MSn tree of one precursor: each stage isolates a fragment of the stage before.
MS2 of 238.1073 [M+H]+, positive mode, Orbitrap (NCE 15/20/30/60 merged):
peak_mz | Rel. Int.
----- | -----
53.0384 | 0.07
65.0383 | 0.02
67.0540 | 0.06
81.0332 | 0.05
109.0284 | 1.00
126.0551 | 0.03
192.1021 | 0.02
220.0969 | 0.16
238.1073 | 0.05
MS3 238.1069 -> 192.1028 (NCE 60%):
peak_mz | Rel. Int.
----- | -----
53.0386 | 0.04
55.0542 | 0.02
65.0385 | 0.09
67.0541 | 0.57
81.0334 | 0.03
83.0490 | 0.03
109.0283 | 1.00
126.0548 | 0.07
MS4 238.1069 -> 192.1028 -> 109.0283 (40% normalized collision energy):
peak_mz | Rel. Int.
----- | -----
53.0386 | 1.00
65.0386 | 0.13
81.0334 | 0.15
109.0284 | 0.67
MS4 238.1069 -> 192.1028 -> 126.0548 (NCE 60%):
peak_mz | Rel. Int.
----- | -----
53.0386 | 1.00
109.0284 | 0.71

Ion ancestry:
C12H16NO4+ -(CH2O2)-> C11H14NO2+ -(C5H9N)-> C6H5O2+
C12H16NO4+ -(CH2O2)-> C11H14NO2+ -(C5H6)-> C6H8NO2+
Empirical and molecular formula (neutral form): C12H15NO4
SMILES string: Cc1ccoc1C(=O)NC1CCC(C(=O)O)C1
